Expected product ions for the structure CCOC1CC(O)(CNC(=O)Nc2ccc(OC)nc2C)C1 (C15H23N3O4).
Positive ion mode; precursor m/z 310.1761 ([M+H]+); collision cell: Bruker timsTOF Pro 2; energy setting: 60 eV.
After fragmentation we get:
(67.042 0.03) <C4H5N+>; (78.034 0.21) <C5H4N+>; (80.050 0.06) <C5H6N+>;
(90.034 0.06) <C6H4N+>; (94.053 0.12) <C5H6N2+>; (95.061 0.09) <C5H7N2+>;
(96.069 0.09) <C5H8N2+>; (105.045 0.46) <C6H5N2+>; (106.030 0.03) <C6H4NO+>;
(107.062 0.03) <C6H7N2+>; (121.041 0.34) <C6H5N2O+>; (122.048 0.65) <C6H6N2O+>;
(124.064 0.21) <C6H8N2O+>; (133.040 0.38) <C7H5N2O+>; (150.043 1.00) <C7H6N2O2+>;
(165.067 0.41) <C8H9N2O2+>
